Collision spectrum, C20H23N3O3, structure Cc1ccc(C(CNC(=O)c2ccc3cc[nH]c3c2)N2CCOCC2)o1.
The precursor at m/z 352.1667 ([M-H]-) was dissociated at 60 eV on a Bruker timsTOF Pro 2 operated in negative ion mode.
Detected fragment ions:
# strong (>30%)
171.057 [C10H7N2O-]	115.043 [C8H5N-]
# medium (5-30%)
114.035 [C8H4N-]	141.046 [C9H5N2-]
# weak (<5%)
144.046 [C9H6NO-]	169.040
